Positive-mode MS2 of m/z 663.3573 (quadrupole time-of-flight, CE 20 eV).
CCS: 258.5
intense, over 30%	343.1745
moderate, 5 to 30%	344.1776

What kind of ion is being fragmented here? [2M+Na]+
Formula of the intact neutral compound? C16H24N4O3
Give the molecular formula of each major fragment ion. 343.1745 C16H24N4NaO3+
